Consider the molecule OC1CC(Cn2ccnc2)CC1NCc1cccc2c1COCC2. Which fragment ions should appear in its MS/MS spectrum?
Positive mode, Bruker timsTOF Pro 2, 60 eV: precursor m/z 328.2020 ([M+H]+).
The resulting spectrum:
dominant (> 30 %): 91.055 117.070 119.086
intermediate (5–30 %): 103.055 115.055 77.039 147.081 104.062 129.070 105.070 128.062 93.070 132.057 79.055 69.046
minor (≤ 5 %): 127.054
